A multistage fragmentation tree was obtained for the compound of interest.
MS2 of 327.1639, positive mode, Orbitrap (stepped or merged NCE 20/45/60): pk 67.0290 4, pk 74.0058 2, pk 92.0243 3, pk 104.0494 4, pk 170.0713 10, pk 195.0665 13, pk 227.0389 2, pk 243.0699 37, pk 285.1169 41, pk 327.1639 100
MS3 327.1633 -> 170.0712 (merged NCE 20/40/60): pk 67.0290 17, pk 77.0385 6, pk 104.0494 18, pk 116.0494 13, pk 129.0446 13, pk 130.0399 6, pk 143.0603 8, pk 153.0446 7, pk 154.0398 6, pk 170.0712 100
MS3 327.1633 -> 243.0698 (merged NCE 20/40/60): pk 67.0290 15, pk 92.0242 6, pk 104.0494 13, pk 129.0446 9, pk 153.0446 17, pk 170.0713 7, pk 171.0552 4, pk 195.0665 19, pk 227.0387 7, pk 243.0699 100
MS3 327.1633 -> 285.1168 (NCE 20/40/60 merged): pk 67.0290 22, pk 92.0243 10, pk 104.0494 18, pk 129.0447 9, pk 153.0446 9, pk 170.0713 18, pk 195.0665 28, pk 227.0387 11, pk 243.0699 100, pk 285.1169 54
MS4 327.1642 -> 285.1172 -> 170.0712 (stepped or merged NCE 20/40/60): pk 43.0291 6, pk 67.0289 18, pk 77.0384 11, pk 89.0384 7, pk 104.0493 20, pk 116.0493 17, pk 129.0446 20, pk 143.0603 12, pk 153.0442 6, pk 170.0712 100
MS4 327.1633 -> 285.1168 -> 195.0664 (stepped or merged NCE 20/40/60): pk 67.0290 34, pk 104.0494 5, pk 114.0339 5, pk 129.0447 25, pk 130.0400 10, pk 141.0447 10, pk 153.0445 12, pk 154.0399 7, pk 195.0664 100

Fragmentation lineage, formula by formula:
C18H23N4S+ -(C6H12)-> C12H11N4S+
C18H23N4S+ -(C3H6)-> C15H17N4S+
Ion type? [M+H]+. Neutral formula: C18H22N4S. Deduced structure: CCCN(CCC)c1nc(SC)nc(-c2ccccc2)c1C#N.
